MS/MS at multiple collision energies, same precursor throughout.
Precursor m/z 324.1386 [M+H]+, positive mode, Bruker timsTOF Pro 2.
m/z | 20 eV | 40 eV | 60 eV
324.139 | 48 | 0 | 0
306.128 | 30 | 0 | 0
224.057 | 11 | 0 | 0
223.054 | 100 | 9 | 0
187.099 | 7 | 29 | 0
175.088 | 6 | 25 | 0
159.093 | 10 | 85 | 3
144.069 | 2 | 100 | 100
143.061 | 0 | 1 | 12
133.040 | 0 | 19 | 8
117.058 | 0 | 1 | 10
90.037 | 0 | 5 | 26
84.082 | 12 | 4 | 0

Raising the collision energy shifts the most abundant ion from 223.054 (C10H11N2O2S+) to 144.069 (C9H8N2+).
{"fragments": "306.128 C15H20N3O2S+; 223.054 C10H11N2O2S+; 159.093 C10H11N2+; 144.069 C9H8N2+; 143.061 C9H7N2+; 90.037 C3H8NS+; 84.082 C5H10N+", "formula": "C15H21N3O3S", "smiles": "CC(C)n1ncc2cc(S(=O)(=O)N3CCC(O)CC3)ccc21"}
